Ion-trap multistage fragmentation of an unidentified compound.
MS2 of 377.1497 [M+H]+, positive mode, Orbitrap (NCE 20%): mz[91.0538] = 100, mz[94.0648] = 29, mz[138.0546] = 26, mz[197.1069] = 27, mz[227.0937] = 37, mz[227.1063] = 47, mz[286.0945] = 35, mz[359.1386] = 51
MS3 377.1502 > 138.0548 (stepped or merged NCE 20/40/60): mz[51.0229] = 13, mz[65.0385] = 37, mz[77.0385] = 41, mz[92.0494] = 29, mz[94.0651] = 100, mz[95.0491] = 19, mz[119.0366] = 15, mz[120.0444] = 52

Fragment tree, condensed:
C22H21N2O4+ -(C15H13NO2)-> C7H8NO2+
formula	C22H20N2O4
smiles	COc1cccc(C=NNc2ccccc2C(=O)O)c1OCc1ccccc1
